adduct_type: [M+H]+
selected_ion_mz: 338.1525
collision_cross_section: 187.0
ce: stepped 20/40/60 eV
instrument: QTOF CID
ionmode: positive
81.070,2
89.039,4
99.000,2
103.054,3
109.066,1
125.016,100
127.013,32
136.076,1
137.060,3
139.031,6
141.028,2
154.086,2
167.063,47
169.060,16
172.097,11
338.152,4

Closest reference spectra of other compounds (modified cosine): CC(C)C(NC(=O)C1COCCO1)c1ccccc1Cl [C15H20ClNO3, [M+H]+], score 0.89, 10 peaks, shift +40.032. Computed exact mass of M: 337.1445. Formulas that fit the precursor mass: C17H16FN7 (+0.3 ppm), C13H21F2N3O5 (+0.9 ppm), C14H25F2N3S2 (-1.7 ppm), C18H24ClNO3 (+2.2 ppm), C11H18F3N7O2 (-6.5 ppm); 49 CHNOPSFCl formulas within 10 ppm. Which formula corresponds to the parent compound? C18H24ClNO3. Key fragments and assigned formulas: 172.097 C8H14NO3+; 167.063 C10H12Cl+; 137.060 C8H9O2+; 125.016 C7H6Cl+; 89.039 C7H5+. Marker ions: 125.016 = chlorobenzyl. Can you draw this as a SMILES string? CC(C)C(NC(=O)C1CCC(C(=O)O)CC1)c1ccc(Cl)cc1.
